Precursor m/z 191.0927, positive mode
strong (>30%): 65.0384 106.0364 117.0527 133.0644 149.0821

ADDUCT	[M+H-H2O]+
NEUTRAL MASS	208.0960
CANDIDATE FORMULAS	C9H12N4O2 (-0.2 ppm), C9H20OS2 (+2.1 ppm)
FORMULA	C9H12N4O2
GROUPS	carboxylic acid
SMILES	CC1=C(C(=O)O)C(C)n2ncnc2N1C
NAME	4,5,7-trimethyl-4H,7H-[1,2,4]triazolo[1,5-a]pyrimidine-6-carboxylic acid
INSTRUMENT	Orbitrap ID-X
COLLISION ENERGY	45% (normalized)
